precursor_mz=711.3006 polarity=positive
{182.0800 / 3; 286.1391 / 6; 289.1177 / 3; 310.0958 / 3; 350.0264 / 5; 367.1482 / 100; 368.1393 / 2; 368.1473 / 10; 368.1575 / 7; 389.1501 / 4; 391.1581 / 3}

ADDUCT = [2M+Na]+
FORMULA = C19H24N2O2S
GROUPS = amide; methoxy; benzene ring; piperidine; thiazole
SMILES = c1(OC)ccccc1CCC(=O)N1CCCC(c2nc(C)cs2)C1
INSTRUMENT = Bruker timsTOF Pro 2
COLLISION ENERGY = 60 eV
CCS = 254.2
